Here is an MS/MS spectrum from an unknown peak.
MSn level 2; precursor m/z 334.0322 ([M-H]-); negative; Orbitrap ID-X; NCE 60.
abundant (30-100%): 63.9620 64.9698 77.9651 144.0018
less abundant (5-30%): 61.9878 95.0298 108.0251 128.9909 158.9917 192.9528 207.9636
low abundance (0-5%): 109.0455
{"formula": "C13H15ClFNO4S", "smiles": "c1cc(Cl)c(S(=O)(=O)N2CCCC2CCC(=O)O)cc1F"}
